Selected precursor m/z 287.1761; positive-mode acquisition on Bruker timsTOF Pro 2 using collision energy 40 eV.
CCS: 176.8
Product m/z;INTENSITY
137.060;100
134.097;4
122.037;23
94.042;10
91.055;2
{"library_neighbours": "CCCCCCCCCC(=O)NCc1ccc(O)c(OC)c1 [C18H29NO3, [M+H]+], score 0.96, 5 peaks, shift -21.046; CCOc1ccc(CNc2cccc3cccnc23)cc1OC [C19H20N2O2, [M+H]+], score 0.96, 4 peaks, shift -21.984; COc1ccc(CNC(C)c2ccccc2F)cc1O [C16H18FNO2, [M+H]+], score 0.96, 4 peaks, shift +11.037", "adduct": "[M+H]+", "neutral_mass": "286.1681", "candidate_formulas": "C10H22N8S (0.0 ppm), C17H22N2O2 (+2.4 ppm), C15H27O3P (-3.3 ppm), C7H20F2N8O2 (+3.8 ppm), C14H26N2O2S (-9.3 ppm); 16 CHNOPSFCl formulas within 10 ppm", "formula": "C17H22N2O2", "fragments": "137.060 C8H9O2+, 134.097 C9H12N+, 122.037 C7H6O2+, 94.042 C6H6O+", "rdbe": "8", "smiles": "COc1ccc(CNCc2cccc(N(C)C)c2)cc1O"}
